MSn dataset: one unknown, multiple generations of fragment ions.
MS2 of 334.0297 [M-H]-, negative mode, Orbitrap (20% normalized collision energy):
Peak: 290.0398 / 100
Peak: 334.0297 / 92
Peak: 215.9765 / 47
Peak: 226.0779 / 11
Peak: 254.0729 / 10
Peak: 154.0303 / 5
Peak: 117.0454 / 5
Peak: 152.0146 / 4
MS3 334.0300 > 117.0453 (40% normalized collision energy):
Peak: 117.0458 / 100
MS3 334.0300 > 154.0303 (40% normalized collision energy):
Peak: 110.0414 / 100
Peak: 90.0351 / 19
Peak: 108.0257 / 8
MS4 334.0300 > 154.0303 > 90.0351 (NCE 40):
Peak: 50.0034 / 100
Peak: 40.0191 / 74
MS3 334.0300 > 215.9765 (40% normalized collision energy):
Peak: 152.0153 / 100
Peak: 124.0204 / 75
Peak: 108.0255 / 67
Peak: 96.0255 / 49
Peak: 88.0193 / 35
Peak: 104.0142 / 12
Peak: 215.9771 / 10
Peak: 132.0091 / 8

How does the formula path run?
C14H9FN3O4S- -(C7H4FNO4S)-> C7H5N2-
Top-ranked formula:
C14H10FN3O4S
Output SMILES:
O=C(O)c1cc(F)ccc1NS(=O)(=O)c1c[nH]c2ncccc12
